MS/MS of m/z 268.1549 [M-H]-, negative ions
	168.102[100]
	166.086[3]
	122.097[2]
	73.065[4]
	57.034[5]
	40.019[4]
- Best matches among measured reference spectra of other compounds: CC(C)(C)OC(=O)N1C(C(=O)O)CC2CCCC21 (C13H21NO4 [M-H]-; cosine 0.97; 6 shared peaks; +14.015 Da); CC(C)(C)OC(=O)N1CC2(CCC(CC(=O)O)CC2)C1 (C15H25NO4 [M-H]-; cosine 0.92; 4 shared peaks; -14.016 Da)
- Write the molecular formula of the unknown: C14H23NO4
- Determine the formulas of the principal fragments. 168.102 C9H14NO2-, 73.065 C4H9O-, 57.034 C3H5O-
- Any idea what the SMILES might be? CC(C)(C)OC(=O)N1C(C(=O)O)CC2CCCCC21
- Instrument: Orbitrap ID-X
- Collision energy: NCE 60%
